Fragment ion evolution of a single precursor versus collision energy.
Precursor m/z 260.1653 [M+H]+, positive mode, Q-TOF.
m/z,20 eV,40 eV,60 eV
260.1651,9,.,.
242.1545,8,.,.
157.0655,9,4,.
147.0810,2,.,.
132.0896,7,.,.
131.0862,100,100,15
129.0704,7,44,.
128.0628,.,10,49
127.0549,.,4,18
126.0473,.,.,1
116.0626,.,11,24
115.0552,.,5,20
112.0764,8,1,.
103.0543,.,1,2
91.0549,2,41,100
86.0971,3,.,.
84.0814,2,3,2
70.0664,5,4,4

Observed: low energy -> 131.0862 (C10H11+) base peak; high energy -> 91.0549 (C7H7+) base peak.
Fragments: 131.0862 C10H11+, 129.0704 C10H9+, 128.0628 C10H8+, 127.0549 C10H7+, 116.0626 C9H8+, 115.0552 C9H7+, 91.0549 C7H7+
Formula: C16H21NO2
Smiles: C=CCCCNC(=O)C1(O)CCc2ccccc2C1
